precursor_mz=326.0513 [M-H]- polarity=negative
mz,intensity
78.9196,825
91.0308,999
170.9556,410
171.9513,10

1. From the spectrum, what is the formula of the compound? C13H18BrN3O2
2. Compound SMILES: CCC1(NC(=O)Nc2ccncc2Br)CCOCC1
3. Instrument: Bruker timsTOF Pro 2
4. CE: 60 eV
5. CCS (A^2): 168.2
